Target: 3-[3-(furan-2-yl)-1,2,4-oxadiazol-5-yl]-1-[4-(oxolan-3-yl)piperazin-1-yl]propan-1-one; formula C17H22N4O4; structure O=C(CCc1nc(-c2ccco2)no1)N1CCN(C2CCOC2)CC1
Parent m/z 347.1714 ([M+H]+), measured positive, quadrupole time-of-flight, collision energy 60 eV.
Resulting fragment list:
-----
  82.029;0.22
  83.061;0.26
  84.069;0.54
  85.077;0.20
  86.061;0.22
  87.092;0.34
  93.045;0.14
  98.060;0.64
  107.061;0.17
  114.092;0.14
  120.045;1.00
  124.076;0.19
  126.056;0.36
  129.103;0.68
  155.082;0.13
  157.134;0.57
  168.101;0.12
  180.126;0.14
  181.133;0.14
  211.145;0.15
-----
